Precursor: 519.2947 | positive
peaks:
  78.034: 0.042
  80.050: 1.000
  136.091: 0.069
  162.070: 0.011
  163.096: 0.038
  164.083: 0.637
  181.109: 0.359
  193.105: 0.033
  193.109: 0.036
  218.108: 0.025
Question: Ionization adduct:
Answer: [2M+H]+
Question: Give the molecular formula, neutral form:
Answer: C13H17N5O
Question: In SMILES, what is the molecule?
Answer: Cn1cc(N2CCC(NCc3cc[nH]c3)C2=O)cn1
Question: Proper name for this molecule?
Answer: 1-(1-methyl-1H-pyrazol-4-yl)-3-{[(1H-pyrrol-3-yl)methyl]amino}pyrrolidin-2-one
Question: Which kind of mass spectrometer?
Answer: Bruker timsTOF Pro 2
Question: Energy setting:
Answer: 60 eV
Question: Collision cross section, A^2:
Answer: 232.6
